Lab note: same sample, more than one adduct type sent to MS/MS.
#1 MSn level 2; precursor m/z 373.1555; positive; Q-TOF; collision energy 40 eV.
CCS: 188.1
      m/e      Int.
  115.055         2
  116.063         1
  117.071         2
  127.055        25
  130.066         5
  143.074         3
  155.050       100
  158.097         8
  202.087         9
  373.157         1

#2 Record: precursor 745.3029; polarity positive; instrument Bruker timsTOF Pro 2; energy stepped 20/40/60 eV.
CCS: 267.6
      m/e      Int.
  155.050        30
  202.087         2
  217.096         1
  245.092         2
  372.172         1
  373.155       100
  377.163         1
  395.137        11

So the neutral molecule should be 372.1482 from 373.1555 as [M+H]+, 372.1478 from 745.3029 as [2M+H]+.
- What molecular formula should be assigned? C23H20N2O3
- Annotated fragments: from the [M+H]+ precursor, 202.087 C12H12NO2+; 158.097 C11H12N+; 155.050 C11H7O+; 130.066 C9H8N+; 127.055 C10H7+
- Give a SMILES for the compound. O=C(c1cccc2ccccc12)N1CCc2c(cccc2N2CCOC2=O)C1
